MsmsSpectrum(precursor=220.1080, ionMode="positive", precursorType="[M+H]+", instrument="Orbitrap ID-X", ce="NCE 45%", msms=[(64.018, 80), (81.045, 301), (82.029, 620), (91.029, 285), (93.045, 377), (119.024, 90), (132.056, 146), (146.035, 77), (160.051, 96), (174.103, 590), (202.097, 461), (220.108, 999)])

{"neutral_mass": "219.1008", "fragments": "202.097 C11H12N3O+, 174.103 C10H12N3+, 132.056 C7H6N3+", "neutral_losses": "H2O (water) to 202.097; CH2O2 (formic acid (or H2O + CO)) to 174.103; C4H8O2 (C4H8O2) to 132.056", "formula": "C11H13N3O2", "groups": "carboxylic acid; pyridine", "smiles": "CC(C)Cc1nnc2c(C(=O)O)cccn12"}
